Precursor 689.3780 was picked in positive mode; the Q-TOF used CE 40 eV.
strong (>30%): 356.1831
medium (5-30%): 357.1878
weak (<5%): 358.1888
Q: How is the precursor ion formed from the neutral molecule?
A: [2M+Na]+
Q: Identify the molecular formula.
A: C19H27NO4
